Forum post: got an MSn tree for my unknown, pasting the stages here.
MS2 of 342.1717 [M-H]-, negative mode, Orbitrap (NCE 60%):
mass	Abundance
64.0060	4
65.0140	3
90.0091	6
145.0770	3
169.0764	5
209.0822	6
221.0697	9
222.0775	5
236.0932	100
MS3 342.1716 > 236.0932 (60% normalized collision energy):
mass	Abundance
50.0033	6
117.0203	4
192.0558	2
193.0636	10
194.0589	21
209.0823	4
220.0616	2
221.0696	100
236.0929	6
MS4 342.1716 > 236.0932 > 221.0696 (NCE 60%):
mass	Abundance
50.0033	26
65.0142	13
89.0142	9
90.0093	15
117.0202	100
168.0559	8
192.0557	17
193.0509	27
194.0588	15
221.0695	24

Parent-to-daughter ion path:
C21H20N5- -(C8H10)-> C13H10N5- -(CH3)-> C12H7N5-
FORMULA	C21H21N5
SMILES	CCc1ccc(Nc2ncnc3c2cnn3Cc2ccc(C)cc2)cc1
